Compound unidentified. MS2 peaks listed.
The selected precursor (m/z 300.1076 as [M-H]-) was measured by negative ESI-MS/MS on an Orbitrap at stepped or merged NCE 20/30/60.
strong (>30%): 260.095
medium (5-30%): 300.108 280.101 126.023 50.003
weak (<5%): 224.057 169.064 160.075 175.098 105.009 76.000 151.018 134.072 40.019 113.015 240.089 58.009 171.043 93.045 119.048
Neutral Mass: 301.1150
Precursor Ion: C12H13F3N5O-
Formula: C12H14F3N5O
Rdbe: 7
Groups: amide; pyrazole; trifluoromethyl
Smiles: Cc1nn(C)c(C)c1-c1cc(C(=O)NCC(F)(F)F)[nH]n1
